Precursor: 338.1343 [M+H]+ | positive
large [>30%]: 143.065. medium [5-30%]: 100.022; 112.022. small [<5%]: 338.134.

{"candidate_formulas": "C14H14F3N7 (+2.2 ppm), C16H20FN3O2S (+3.0 ppm), C13H21F6NS (-8.5 ppm); 58 CHNOPSFCl formulas within 10 ppm", "formula": "C16H20FN3O2S", "name": "1-[1-(2-fluorophenoxy)propan-2-yl]-3-methyl-3-[(4-methyl-1,3-thiazol-2-yl)methyl]urea", "smiles": "Cc1csc(CN(C)C(=O)NC(C)COc2ccccc2F)n1", "instrument": "Bruker timsTOF Pro 2", "collision_energy": "20 eV", "ccs": "175.7"}
